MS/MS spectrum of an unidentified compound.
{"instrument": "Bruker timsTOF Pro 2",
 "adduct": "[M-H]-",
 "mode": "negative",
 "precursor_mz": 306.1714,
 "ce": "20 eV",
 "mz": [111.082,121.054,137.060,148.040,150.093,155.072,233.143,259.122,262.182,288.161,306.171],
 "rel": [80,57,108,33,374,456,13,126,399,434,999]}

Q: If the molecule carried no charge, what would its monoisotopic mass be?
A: 307.1784
Q: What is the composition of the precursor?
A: C17H24NO4-
Q: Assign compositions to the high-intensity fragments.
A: 288.161 C17H22NO3-, 262.182 C16H24NO2-, 259.122 C15H17NO3-, 155.072 C8H11O3-, 150.093 C9H12NO-
Q: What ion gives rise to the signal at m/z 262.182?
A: C16H24NO2-
Q: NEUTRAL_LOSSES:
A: H2O (water) to 288.161; CO2 (carbon dioxide) to 262.182
Q: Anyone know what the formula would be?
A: C17H25NO4
Q: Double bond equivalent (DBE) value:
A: 6
Q: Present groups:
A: carboxylic acid; amide; benzene ring
Q: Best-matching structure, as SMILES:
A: CCOc1cc(NC(=O)CC(CC)(CC)C(=O)O)ccc1C
Q: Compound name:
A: 3-[(3-ethoxy-4-methylphenyl)carbamoyl]-2,2-diethylpropanoic acid
